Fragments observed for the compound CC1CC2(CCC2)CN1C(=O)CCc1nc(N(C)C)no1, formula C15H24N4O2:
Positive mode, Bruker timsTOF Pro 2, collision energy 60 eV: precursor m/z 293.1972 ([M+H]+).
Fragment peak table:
<pre>
65.039 197 (C5H5+)
67.054 1000 (C5H7+)
70.028 89 (C3H4NO+)
71.060 120 (C3H7N2+)
72.044 258 (C3H6NO+)
77.038 110 (C6H5+)
79.054 447 (C6H7+)
81.070 759 (C6H9+)
82.029 123 (C4H4NO+)
84.044 88 (C4H6NO+)
84.080 87 (C5H10N+)
91.054 93 (C7H7+)
98.060 162 (C5H8NO+)
100.039 233
107.086 93 (C8H11+)
109.101 410 (C8H13+)
</pre>
